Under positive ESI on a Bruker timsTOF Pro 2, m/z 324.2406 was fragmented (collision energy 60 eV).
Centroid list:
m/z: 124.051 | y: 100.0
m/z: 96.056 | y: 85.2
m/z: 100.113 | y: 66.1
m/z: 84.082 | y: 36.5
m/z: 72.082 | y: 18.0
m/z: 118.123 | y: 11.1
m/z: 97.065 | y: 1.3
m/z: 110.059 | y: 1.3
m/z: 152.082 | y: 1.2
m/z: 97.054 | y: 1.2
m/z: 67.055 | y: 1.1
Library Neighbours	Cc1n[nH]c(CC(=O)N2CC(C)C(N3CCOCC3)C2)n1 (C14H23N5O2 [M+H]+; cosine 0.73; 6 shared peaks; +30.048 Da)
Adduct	[M+H]+
Neutral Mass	323.2321
Candidate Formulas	C16H29N5O2 (+3.7 ppm), C15H33NO6 (+7.8 ppm), C21H29N3 (-8.7 ppm); 9 CHNOPSFCl formulas within 10 ppm
Formula	C16H29N5O2
Fragments	124.051 C5H6N3O+; 100.113 C6H14N+; 96.056 C4H6N3+
Rdbe	5
Smiles	CCN(CC)CCOC1CCN(C(=O)Cc2nc(C)n[nH]2)CC1
